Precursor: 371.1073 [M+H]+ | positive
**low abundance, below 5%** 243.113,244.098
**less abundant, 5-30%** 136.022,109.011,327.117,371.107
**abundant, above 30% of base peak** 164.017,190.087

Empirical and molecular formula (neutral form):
C19H18N2O4S
Identified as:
[2-(thiophen-2-yl)-1,3-oxazol-4-yl]methyl 4-(morpholin-4-yl)benzoate
Structure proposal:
O=C(OCc1coc(-c2cccs2)n1)c1ccc(N2CCOCC2)cc1
Which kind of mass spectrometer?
Bruker timsTOF Pro 2
CE:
20 eV
